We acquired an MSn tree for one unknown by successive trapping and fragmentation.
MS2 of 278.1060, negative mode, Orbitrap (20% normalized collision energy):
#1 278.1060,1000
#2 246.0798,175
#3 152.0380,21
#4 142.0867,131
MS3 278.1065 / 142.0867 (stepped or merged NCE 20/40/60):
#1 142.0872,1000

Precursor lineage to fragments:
C11H20NO5S-, minus C4H8O3S gives C7H12NO2-
Q: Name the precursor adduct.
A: [M-H]-
Q: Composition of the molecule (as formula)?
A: C11H21NO5S
Q: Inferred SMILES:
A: COCC(C)S(=O)(=O)NC1CCC(C(=O)O)CC1
